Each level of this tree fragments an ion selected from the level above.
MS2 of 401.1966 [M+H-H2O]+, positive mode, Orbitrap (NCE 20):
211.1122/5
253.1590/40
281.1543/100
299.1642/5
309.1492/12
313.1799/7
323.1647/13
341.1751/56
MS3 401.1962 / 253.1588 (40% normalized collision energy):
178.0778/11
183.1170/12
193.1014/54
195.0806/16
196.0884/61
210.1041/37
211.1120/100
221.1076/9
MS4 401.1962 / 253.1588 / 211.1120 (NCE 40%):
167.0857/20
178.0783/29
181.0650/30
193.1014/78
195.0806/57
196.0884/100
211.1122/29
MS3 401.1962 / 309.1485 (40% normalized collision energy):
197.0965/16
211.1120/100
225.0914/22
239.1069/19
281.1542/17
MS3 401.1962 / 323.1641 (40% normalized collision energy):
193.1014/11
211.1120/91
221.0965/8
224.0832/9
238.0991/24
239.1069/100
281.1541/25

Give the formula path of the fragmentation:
C23H29O6+, minus C5H8O5 gives C18H21O+, minus C3H6 gives C15H15O+
C23H29O6+, minus C3H8O3 gives C20H21O3+
C23H29O6+, minus C2H6O3 gives C21H23O3+
Q: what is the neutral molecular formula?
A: C23H30O7
Q: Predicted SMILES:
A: CC(C)c1cc(O)c2c(c1)C(O)C(OC(C)=O)C1C(C)(C(=O)OC)CCC(=O)C21C
